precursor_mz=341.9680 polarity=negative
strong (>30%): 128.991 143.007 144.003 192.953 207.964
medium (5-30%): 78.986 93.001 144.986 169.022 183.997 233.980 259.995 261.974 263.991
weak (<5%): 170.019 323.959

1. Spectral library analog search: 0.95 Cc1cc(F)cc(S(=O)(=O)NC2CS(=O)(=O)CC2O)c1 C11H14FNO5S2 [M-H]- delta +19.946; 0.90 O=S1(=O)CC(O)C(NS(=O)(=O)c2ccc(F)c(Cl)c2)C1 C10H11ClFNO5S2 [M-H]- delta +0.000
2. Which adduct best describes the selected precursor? [M-H]-
3. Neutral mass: 342.9751
4. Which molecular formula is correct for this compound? C10H11ClFNO5S2
5. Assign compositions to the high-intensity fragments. 263.991 C9H8ClFNO3S-; 259.995 C10H8ClFNO2S-; 233.980 C8H6ClFNO2S-; 207.964 C6H4ClFNO2S-; 192.953 C6H3ClFO2S-; 128.991 C6H3ClF-; 93.001 C2H5O2S-; 78.986 CH3O2S-
6. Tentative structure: O=S1(=O)CC(O)C(NS(=O)(=O)c2cc(F)cc(Cl)c2)C1
7. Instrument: Bruker timsTOF Pro 2
8. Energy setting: 40 eV
9. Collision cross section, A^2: 166.0
